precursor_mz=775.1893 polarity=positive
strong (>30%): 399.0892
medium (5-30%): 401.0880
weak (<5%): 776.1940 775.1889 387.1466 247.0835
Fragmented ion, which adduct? [2M+Na]+
MolecularFormula: C20H16N4O2S
RDB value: 15
MS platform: Bruker timsTOF Pro 2
Collision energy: stepped 20/40/60 eV
Collision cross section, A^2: 269.7
